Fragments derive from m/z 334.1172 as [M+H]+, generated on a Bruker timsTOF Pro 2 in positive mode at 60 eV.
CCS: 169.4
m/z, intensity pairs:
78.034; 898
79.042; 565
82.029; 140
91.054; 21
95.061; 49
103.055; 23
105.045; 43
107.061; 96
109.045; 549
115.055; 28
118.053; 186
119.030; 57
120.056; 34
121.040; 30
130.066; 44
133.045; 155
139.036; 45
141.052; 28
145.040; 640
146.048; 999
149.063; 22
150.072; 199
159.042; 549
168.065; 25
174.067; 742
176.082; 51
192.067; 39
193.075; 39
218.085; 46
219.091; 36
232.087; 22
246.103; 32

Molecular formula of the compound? C17H14F3N3O
Structure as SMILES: CN(Cc1ccccc1C(F)(F)F)c1cc(=O)n2ccccc2n1
Structure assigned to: 2-[methyl({[2-(trifluoromethyl)phenyl]methyl})amino]-4H-pyrido[1,2-a]pyrimidin-4-one
